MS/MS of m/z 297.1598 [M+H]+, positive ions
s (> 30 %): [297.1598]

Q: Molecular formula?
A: C18H20N2O2
Q: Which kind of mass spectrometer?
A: Orbitrap ID-X
Q: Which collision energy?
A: NCE 20%
